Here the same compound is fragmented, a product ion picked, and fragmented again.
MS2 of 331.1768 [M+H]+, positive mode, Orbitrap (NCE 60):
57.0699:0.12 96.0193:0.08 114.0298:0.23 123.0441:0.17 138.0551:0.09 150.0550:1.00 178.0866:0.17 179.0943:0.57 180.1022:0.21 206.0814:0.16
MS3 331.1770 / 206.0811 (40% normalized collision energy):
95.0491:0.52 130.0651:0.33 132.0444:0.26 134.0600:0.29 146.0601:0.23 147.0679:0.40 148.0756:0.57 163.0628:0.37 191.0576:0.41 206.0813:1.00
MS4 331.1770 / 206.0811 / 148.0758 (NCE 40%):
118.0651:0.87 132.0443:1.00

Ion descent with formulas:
C17H23N4O3+, minus C6H11N3 gives C11H12NO3+, minus C2H2O2 gives C9H10NO+
{"formula": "C17H22N4O3", "name": "4-(1-tert-butyl-1H-1,2,4-triazole-3-carbonyl)-6-methoxy-2-methyl-3,4-dihydro-2H-1,4-benzoxazine", "smiles": "O=C(c1ncn(C(C)(C)C)n1)N1CC(C)Oc2ccc(OC)cc21"}
